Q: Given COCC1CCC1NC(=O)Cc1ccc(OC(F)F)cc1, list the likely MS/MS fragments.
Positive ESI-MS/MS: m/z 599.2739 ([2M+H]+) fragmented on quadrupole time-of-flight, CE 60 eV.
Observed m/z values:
65.0370:2 67.0555:9 84.0811:100 107.0498:10 116.1071:3 157.0444:48
Ion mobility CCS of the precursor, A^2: 244.2
